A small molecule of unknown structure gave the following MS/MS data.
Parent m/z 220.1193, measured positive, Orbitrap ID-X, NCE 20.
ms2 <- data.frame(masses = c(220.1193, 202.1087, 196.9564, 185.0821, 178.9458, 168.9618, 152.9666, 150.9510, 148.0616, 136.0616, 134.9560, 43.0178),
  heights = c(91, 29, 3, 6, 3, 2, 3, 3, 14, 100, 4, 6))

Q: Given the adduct [M+H]+, what is the neutral mass? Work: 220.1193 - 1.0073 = 219.1120 Da.
A 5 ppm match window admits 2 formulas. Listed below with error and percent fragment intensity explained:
C10H13N5O +0.1 ppm, 86%
C10H21NS2 +2.2 ppm, 0%
Peak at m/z 136.0616: consistent with C5H6N5+ from C10H13N5O, impossible for C10H21NS2.
Formula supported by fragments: C10H13N5O, +0.1 ppm, RDBE 7.
Annotated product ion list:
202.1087 C10H12N5+, loss of water (H2O)
185.0821 C10H9N4+, loss of H5NO
148.0616 C6H6N5+, loss of C4H8O
136.0616 C5H6N5+, loss of C5H8O; protonated adenine
Classify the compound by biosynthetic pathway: Alkaloids / Pseudoalkaloids
Where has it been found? Zea mays, Solanum lycopersicum and 12 more
Answer: trans-Zeatin; C10H13N5O; CC(=CCNc1ncnc2nc[nH]c12)CO
